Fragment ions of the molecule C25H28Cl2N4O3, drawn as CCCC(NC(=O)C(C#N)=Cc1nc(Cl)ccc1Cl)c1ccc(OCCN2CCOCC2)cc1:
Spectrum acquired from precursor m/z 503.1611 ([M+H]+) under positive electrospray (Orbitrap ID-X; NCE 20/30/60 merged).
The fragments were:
strong (over 30%): 114.0912. medium (5 to 30%): 70.0650. weak (up to 5%): 84.0806,503.1614.
